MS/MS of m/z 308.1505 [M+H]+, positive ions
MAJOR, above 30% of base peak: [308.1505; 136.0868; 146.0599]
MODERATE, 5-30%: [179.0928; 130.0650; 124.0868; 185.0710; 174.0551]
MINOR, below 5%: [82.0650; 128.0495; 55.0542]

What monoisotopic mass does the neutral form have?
307.1433
Candidate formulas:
C17H17N5O (-0.3 ppm), C17H25NS2 (+1.2 ppm), C12H17F4N5 (+4.0 ppm), C14H18FN5O2 (-4.0 ppm), C14H23F2NO2S (+4.8 ppm); 12 CHNOPSFCl formulas within 5 ppm
Formula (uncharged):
C17H17N5O
Enter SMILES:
O=C(NCc1nnc2n1CCCC2)c1ccc2ccccc2n1
Instrument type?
Orbitrap ID-X
Which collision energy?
NCE 20/45/60 merged
